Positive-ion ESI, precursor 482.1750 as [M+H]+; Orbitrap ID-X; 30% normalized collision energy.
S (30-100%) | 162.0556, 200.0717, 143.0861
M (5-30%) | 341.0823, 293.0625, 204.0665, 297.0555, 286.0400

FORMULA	C25H27N3O5S
SMILES	CCc1noc(NC(C)=O)c1-c1ccc(OC)c(S(=O)(=O)N2CC=C(c3ccccc3)CC2)c1
NAME	N-(3-ETHYL-4-{4-METHOXY-3-[(4-PHENYL-1,2,3,6-TETRAHYDROPYRIDIN-1-YL)SULFONYL]PHENYL}-1,2-OXAZOL-5-YL)ACETAMIDE
